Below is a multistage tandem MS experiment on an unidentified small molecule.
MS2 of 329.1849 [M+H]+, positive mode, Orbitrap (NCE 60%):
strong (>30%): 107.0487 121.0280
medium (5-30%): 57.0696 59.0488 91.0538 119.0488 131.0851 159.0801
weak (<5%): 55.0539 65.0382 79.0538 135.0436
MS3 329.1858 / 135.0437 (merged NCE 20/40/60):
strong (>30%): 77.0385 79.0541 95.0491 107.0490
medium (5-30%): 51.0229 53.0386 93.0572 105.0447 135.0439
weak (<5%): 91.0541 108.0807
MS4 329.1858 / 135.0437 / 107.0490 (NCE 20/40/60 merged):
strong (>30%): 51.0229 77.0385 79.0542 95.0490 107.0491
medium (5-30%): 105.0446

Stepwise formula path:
C19H25N2O3+, minus C11H18N2O gives C8H7O2+, minus CO gives C7H7O+
Formula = C19H24N2O3
Smiles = CCCCOc1ccccc1C(=O)Nc1onc2c1CC(C)CC2
